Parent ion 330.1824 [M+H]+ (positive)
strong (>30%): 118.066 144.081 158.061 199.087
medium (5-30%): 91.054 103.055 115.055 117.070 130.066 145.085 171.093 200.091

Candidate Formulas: C15H24FN3O4 (+0.1 ppm), C18H23N3O3 (+3.6 ppm), C14H27F3NO2P (+6.0 ppm), C15H24F5NO (-8.1 ppm); 34 CHNOPSFCl formulas within 10 ppm
Formula: C18H23N3O3
Precursor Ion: C18H24N3O3+
Fragments: 199.087 C12H11N2O+, 171.093 C11H11N2+, 91.054 C7H7+
Smiles: COC1CC(CO)N(C(=O)c2nc(-c3cccc(C)c3)[nH]c2C)C1
Instrument: Bruker timsTOF Pro 2
Collision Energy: 60 eV
